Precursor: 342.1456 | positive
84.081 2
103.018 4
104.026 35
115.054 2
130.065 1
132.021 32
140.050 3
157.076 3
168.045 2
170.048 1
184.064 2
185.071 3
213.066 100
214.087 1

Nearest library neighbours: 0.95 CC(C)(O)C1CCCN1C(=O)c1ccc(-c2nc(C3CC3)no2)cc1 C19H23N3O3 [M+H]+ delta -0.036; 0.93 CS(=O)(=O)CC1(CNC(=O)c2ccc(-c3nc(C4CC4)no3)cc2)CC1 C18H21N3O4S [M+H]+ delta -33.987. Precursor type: [M+H]+. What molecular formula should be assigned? C18H19N3O4. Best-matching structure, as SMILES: c1cc(C(=O)N2CCCC(C(=O)O)C2)ccc1-c1nc(C2CC2)no1. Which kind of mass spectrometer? Bruker timsTOF Pro 2. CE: 40 eV. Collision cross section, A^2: 186.2.
